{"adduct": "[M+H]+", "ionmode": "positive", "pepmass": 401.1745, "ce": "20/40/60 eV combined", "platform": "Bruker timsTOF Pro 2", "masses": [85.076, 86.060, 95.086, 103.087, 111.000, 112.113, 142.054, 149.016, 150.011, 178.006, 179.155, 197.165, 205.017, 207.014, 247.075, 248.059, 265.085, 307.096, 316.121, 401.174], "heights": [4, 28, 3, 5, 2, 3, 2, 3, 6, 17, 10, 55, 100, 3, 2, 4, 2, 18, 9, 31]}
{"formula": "C21H25ClN4O2", "name": "1-{4-[3-(3-chlorophenyl)-1H-pyrazole-4-carbonyl]-1,4-diazaspiro[5.5]undecan-1-yl}ethan-1-one", "smiles": "CC(=O)N1CCN(C(=O)c2c[nH]nc2-c2cccc(Cl)c2)CC12CCCCC2"}
